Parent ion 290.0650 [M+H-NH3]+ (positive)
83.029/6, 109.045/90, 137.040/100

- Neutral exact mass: 306.0838
- Formula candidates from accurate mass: C15H15FN2O2S (+1.5 ppm), C13H20FO3PS (-3.9 ppm), C13H19ClO6 (-9.0 ppm); 60 CHNOPSFCl formulas within 10 ppm
- Which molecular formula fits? C15H15FN2O2S
- What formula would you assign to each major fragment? 137.040 C8H6FO+; 109.045 C7H6F+
- Single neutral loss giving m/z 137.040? C7H7NOS
- Elucidated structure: c1(C)c(C)sc(NC(=O)c2cc(F)ccc2C)c1C(N)=O
- Instrument: Bruker timsTOF Pro 2
- Which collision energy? 40 eV
- CCS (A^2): 161.8
